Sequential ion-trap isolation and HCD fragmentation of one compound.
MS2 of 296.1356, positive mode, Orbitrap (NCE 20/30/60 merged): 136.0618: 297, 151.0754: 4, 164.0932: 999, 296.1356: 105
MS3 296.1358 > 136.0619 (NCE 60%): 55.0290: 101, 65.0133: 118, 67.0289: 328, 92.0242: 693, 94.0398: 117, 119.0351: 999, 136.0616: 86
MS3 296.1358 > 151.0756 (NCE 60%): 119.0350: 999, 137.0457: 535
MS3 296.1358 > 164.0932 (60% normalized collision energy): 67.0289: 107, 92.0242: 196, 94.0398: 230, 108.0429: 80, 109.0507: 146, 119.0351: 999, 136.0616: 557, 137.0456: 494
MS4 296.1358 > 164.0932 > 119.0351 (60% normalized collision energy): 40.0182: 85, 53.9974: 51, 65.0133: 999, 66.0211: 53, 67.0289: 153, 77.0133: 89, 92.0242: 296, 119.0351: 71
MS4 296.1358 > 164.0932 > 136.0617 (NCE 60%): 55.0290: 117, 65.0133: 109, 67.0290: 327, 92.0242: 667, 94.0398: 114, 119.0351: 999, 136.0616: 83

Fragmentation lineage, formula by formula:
C12H18N5O4+ -(C7H12O4)-> C5H6N5+
C12H18N5O4+ -(C5H8O4)-> C7H10N5+ -(C2H7N)-> C5H3N4+
C12H18N5O4+ -(C5H8O4)-> C7H10N5+ -(C2H4)-> C5H6N5+
{"adduct": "[M+H]+", "formula": "C12H17N5O4", "smiles": "CCNc1ncnc2c1ncn2C1OC(CO)C(O)C1O", "name": "n6-ethyladenosine"}
